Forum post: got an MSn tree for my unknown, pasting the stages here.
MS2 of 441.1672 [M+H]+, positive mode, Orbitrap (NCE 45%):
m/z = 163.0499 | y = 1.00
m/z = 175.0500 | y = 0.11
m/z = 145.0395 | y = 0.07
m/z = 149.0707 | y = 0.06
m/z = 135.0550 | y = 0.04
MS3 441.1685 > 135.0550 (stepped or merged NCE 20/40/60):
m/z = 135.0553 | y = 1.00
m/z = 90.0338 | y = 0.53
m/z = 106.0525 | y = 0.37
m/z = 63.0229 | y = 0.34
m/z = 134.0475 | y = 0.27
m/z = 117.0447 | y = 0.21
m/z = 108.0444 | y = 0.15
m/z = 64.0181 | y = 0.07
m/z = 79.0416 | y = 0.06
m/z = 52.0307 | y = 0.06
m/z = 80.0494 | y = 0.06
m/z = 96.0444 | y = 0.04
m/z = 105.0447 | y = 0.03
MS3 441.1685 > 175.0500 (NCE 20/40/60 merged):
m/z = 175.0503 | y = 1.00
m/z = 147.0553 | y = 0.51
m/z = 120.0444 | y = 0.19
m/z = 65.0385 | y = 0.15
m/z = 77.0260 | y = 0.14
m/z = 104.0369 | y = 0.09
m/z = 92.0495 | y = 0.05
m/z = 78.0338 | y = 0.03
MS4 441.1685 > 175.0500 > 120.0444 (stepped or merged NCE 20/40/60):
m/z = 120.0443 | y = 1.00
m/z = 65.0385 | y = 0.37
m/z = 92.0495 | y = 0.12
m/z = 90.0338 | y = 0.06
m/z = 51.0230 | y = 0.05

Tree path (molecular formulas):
C24H21N6O3+ -(C17H14N4O2)-> C7H7N2O+
C24H21N6O3+ -(C15H14N4O)-> C9H7N2O2+ -(C2HNO)-> C7H6NO+
1. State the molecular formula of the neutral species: C24H20N6O3
2. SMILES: n12ccc(OC)cc1ncc2C(=O)Nc1ccc(NC(=O)c2cc3ccccn3n2)cc1C
